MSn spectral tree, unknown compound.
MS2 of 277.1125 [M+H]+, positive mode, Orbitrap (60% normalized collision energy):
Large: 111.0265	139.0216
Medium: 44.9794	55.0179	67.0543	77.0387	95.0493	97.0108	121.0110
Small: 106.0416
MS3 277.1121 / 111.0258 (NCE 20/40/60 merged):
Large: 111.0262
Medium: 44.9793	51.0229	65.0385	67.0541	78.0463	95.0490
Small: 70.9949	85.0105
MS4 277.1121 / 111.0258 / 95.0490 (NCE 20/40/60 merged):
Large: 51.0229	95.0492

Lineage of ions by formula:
C13H17N4OS+, minus C7H10N4O gives C6H7S+
Formula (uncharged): C13H16N4OS
Which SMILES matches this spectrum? CCc1ccsc1C(=O)Nc1nnc(C)n1C1CC1
